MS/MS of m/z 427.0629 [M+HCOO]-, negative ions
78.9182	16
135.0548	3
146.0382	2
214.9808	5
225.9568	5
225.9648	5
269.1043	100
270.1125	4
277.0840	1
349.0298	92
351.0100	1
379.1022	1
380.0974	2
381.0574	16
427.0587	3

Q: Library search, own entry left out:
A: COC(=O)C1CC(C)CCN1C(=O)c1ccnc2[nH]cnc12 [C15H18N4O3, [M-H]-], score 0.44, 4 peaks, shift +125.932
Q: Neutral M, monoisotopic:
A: 382.0641
Q: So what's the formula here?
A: C15H19BrN4O3
Q: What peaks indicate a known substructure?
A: 78.9182 = bromide
Q: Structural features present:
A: methoxy, urea, pyridine, aryl bromide
Q: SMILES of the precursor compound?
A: CCc1noc(C)c1CNC(=O)NCc1cc(Br)cnc1OC
Q: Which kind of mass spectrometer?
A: Bruker timsTOF Pro 2
Q: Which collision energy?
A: 20 eV
Q: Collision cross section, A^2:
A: 204.7
